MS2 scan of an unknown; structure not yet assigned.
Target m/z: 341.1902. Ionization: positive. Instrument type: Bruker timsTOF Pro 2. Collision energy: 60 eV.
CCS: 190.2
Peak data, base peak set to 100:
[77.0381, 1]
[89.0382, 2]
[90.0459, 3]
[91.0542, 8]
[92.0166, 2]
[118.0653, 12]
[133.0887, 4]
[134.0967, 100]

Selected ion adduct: [M+H]+. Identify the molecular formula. C17H28N2O3S. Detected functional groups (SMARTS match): alcohol, secondary amine, sulfonamide, benzene ring. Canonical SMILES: CC(NCc1ccc(S(=O)(=O)N(C)C)cc1)C1(O)CCCCC1. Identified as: 4-({[1-(1-hydroxycyclohexyl)ethyl]amino}methyl)-N,N-dimethylbenzene-1-sulfonamide.
